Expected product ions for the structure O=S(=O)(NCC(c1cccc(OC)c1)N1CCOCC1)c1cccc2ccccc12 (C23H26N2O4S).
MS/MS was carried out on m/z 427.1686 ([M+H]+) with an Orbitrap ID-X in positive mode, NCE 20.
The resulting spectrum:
# M/Z|Abund|Annotation
88.075|28|C4H10NO+
123.080|5|C8H11O+
145.065|2|C10H9O+
149.083|16|C9H11NO+
155.060|3|
191.016|12|C10H7O2S+
218.026|17|C11H8NO2S+
247.111|3|
323.073|2|C19H15O3S+
340.100|52|C19H18NO3S+
427.168|100|C23H27N2O4S+
